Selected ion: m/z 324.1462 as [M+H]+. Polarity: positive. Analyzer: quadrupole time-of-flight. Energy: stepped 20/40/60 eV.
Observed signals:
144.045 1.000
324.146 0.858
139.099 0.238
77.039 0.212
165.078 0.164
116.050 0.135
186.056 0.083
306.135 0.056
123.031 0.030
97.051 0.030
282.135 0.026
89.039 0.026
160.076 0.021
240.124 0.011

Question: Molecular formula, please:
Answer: C17H17N5O2
Question: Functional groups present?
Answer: amide, benzene ring
Question: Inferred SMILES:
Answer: Cc1onc(-c2ccccc2)c1C(=O)Nc1nnc2n1CCCC2
